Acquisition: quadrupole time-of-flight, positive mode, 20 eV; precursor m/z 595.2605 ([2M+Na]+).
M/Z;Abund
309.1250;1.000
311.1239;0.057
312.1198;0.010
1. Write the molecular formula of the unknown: C13H22N2O3S
